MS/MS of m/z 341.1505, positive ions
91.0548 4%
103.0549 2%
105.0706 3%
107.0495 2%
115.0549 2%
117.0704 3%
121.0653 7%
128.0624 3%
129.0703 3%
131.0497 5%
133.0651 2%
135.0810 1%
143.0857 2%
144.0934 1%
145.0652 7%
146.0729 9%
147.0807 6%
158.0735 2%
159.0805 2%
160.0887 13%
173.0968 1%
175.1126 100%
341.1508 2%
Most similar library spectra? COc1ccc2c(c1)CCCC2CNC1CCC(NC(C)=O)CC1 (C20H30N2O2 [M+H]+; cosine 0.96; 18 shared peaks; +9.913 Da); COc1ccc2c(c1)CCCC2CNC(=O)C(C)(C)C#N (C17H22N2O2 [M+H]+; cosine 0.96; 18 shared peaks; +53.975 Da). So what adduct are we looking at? [M+H]+. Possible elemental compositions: C19H20N2O4 (+2.7 ppm), C14H26FO6P (-5.5 ppm), C12H25FN4O2S2 (+8.6 ppm), C8H21F4N6O2P (+9.6 ppm); 63 CHNOPSFCl formulas within 10 ppm. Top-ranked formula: C19H20N2O4. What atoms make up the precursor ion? C19H21N2O4+. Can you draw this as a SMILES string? COc1ccc2c(c1)CCCC2CNC(=O)c1cccc(C(=O)O)n1. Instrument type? Bruker timsTOF Pro 2. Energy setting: stepped 20/40/60 eV. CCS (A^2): 182.5.
